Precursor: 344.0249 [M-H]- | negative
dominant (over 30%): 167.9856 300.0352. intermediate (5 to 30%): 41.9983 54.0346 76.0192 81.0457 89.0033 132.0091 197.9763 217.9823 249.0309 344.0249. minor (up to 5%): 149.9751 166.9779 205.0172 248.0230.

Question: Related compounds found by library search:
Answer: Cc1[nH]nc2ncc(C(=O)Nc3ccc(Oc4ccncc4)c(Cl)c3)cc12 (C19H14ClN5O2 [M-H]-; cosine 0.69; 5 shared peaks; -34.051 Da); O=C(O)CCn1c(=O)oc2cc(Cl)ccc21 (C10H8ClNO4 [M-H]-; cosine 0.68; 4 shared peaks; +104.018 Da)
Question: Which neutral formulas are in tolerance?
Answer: C8H11Cl2F2N7O2 (+0.7 ppm), C11H14F3NO4S2 (+1.6 ppm), C13H10ClF2N3O4 (-1.8 ppm), C6H16Cl2F2N5O3P (-4.1 ppm); 55 CHNOPSFCl formulas within 5 ppm
Question: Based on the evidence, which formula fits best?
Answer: C13H10ClF2N3O4
Question: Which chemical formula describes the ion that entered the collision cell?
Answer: C13H9ClF2N3O4-
Question: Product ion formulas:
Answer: 300.0352 C12H9ClF2N3O2-; 197.9763 C8H2ClFNO2-; 167.9856 C7H3ClNO2-; 132.0091 C7H2NO2-; 81.0457 C4H5N2-
Question: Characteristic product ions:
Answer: 41.9983 = cyanate
Question: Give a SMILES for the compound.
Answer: Cn1ncc(C(=O)O)c1C(=O)Nc1ccc(OC(F)F)c(Cl)c1
Question: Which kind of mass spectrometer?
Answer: Orbitrap ID-X, MSn scans merged into one pseudo-MS2
Question: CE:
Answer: stepped or merged NCE 20/30/40/60
